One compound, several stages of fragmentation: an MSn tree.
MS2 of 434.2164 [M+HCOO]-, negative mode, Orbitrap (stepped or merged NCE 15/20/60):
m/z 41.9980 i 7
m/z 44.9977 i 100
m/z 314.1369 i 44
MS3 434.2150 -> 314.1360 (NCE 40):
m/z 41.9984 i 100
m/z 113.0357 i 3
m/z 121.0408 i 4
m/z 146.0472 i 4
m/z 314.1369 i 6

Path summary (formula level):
C19H28N7O5- -(C5H12O3)-> C14H16N7O2-
1. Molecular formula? C18H27N7O3
2. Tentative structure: CC(NC(=O)OC(C)(C)C)C(=O)NCc1nnc2ccc(N3CCCC3)nn12
